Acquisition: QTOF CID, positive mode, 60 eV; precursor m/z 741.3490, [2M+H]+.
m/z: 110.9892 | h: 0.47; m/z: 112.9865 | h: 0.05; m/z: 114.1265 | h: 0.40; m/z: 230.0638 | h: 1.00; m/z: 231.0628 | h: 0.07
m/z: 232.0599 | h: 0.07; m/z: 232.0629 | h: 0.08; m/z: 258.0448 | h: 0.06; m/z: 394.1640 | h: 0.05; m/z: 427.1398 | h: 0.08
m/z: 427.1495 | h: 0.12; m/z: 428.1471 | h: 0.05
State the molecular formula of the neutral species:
C21H26N2O2S
Parent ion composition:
C42H53N4O4S2+
Annotation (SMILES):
C(Cc1ccccc1)(NC(=O)c1cccs1)C(=O)NCC1CCCCC1
